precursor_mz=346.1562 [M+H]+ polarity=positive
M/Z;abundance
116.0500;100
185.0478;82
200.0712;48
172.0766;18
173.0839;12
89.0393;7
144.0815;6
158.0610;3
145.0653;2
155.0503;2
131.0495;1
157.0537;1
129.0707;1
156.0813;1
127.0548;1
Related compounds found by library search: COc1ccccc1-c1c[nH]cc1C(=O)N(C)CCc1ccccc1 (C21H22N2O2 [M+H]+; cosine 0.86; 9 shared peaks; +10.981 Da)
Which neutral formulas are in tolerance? C10H24FN5O5S (+2.0 ppm), C21H19N3O2 (+3.5 ppm), C9H25FN7O2PS (-6.6 ppm), C10H25ClFN7OS (-7.1 ppm), C12H27NO8S (+9.2 ppm); 58 CHNOPSFCl formulas within 10 ppm
Predicted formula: C21H19N3O2
PRECURSOR_FORMULA: C21H20N3O2+
What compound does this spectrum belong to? N-[(4-cyanophenyl)methyl]-4-(2-methoxyphenyl)-N-methyl-1H-pyrrole-3-carboxamide
Write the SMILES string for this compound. COc1ccccc1-c1c[nH]cc1C(=O)N(C)Cc1ccc(C#N)cc1
Instrument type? Bruker timsTOF Pro 2
CE: 40 eV
CCS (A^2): 186.8
